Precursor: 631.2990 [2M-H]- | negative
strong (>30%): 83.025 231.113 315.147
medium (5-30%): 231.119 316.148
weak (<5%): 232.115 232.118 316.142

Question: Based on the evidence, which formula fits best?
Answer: C16H20N4O3
Question: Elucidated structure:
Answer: Cc1nc(C2(NC(=O)c3ccc(O)nc3)CCCCCC2)no1
Question: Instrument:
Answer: Bruker timsTOF Pro 2
Question: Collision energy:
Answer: 40 eV
Question: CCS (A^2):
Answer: 260.7
